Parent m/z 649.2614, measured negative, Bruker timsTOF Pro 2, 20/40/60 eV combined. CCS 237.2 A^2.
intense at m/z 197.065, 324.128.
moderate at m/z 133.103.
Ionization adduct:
[2M-H]-
Neutral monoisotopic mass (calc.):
325.1348
What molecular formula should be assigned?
C16H23NO4S
Annotated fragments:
324.128 C16H22NO4S-; 197.065 C10H13O2S-; 133.103 C10H13-
Which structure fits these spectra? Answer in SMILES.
Cc1cc(C)c(C)c(S(=O)(=O)N2CCCCC2C(=O)O)c1C
